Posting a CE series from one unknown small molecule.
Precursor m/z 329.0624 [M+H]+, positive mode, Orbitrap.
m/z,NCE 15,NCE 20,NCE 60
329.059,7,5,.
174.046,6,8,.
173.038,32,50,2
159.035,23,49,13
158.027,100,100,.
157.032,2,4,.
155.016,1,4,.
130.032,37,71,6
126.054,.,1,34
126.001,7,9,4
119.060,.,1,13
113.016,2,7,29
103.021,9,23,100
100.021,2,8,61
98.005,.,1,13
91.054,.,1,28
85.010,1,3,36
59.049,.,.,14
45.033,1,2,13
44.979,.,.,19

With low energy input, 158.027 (C6H8NO2S+) is the prominent product ion; with high energy input, 103.021 (C4H7OS+) is.
1. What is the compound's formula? C13H16N2O4S2
2. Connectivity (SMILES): COC(=O)C1CC(=NNS(=O)(=O)c2ccc(C)cc2)CS1
